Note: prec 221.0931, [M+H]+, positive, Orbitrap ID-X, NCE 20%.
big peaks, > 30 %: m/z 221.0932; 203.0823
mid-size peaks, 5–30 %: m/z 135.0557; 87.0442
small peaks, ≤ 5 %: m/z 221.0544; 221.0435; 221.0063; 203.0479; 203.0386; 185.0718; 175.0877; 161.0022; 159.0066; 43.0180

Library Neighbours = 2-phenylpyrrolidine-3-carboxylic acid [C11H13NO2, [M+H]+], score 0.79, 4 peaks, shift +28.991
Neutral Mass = 220.0848
Formula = C11H12N2O3
Neutral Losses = H2O (water) to 203.0823
Groups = carboxylic acid, benzene ring
Smiles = O=C(O)CCCNc1nc2ccccc2o1
